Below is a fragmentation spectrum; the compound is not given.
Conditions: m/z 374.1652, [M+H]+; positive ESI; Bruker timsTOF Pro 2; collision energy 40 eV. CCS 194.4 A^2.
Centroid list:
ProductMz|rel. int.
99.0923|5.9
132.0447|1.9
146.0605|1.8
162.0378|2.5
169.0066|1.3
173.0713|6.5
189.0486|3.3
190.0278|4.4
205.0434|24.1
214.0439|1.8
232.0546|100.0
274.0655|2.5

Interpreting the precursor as [M+H]+ gives M = 374.1652 - 1.0073, i.e. 373.1579 Da.
75 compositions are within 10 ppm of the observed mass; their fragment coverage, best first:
C15H24FN5O3S -1.2 ppm, 99%
C13H18F3N9O -1.9 ppm, 99%
C18H23N5O2S +1.8 ppm, 97%
C13H24ClN9S +4.1 ppm, 96%
While C18H23N5O2S and C13H18F3N9O explain an equal share of the peaks, the assignment goes to C18H23N5O2S (+1.8 ppm, RDBE 10).
Top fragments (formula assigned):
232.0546 C11H10N3OS+, loss of C7H14N2O
205.0434 C10H9N2OS+, loss of C8H15N3O
189.0486 C10H9N2S+, loss of C8H15N3O2
173.0713 C10H9N2O+, loss of C8H15N3OS
99.0923 C5H11N2+, loss of C13H13N3O2S
Our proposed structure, c1sc(NC(C)=O)nc1C(=O)Nc1cccc(CN2CCN(C)CC2)c1, matches the formula C18H23N5O2S.
